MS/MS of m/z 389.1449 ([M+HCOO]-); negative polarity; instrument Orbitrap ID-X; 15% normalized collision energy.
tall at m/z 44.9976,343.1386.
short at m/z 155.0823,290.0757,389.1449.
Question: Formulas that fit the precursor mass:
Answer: C11H29N4O2PS2 (-0.7 ppm), C12H20F4N4O3 (-1.3 ppm), C15H19F3N4O2 (+2.0 ppm), C13H25FO9 (-4.5 ppm); 31 CHNOPSFCl formulas within 5 ppm
Question: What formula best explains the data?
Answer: C15H19F3N4O2
Question: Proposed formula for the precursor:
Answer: C16H20F3N4O4-
Question: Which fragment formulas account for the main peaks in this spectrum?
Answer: 343.1386 C15H18F3N4O2-
Question: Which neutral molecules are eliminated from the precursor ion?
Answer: CH2O2 (formic acid from the adduct) to 343.1386
Question: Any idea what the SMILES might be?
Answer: CC(C)CNC(=O)N1CCN(c2ccnc(C(F)(F)F)c2)C(=O)C1
